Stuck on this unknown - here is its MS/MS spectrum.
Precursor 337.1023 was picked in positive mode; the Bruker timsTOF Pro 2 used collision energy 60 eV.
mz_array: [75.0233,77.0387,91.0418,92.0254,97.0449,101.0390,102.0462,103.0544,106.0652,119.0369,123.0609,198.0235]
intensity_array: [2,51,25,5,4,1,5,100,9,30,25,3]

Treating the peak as [M+H]+ leaves a neutral of 337.1023 - 1.0073 = 336.0950 Da.
Taking C16H17FN2O3S from the 94 candidates at 10 ppm (+1.9 ppm error, RDBE 9).
My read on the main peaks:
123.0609 C8H8F+, loss of C8H10N2O3S
119.0369 C7H5NO+, loss of C9H13FNO2S
106.0652 C7H8N+, loss of C9H10FNO3S
103.0544 C8H7+, loss of C8H11FN2O3S
102.0462 C8H6+, loss of C8H12FN2O3S
97.0449 C6H6F+, loss of C10H12N2O3S
91.0418 C6H5N+, loss of C10H13FNO3S
77.0387 C6H5+, loss of C10H13FN2O3S; phenyl
Fragment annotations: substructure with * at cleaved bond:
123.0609 *CCc1ccccc1F
103.0544 *CCc1ccccc1*
102.0462 *CCc1ccccc1*
97.0449 *c1ccccc1F
Answer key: N-[2-(2-fluorophenyl)ethyl]-4-methanesulfonamidobenzamide (C16H17FN2O3S); SMILES CS(=O)(=O)Nc1ccc(C(=O)NCCc2ccccc2F)cc1
